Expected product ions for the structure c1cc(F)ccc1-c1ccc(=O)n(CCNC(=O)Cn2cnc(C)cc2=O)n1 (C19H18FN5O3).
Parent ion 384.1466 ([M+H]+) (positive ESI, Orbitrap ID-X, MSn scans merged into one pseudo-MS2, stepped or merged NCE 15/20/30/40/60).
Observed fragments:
55.0178 69
66.0338 3
67.0177 22
84.0442 3
93.0447 3
95.0603 3
111.0550 9
123.0552 40
141.0657 21
146.0399 3
151.0500 100
189.0822 2
191.0615 2
217.0772 54
234.1037 22
384.1459 16
